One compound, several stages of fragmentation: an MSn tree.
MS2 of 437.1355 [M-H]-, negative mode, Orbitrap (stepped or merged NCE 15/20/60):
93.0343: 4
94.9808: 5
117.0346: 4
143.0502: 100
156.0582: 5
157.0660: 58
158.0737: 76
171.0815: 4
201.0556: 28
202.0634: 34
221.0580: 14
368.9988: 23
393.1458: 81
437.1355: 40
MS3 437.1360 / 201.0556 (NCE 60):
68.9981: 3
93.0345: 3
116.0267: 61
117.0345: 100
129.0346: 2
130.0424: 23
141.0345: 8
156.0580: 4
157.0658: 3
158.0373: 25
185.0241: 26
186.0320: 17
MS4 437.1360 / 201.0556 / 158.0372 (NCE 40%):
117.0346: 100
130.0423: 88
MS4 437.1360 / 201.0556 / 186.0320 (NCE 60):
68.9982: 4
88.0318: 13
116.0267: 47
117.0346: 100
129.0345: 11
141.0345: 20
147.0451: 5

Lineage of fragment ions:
C26H20F3O3-, minus C14H11F3 gives C12H9O3-, minus C2H3O gives C10H6O2-
C26H20F3O3-, minus C14H11F3 gives C12H9O3-, minus CH3 gives C11H6O3-
1. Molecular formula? C26H21F3O3
2. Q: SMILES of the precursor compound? CC#CC(CC(=O)O)c1ccc(OCc2cccc(-c3ccc(C(F)(F)F)cc3)c2)cc1
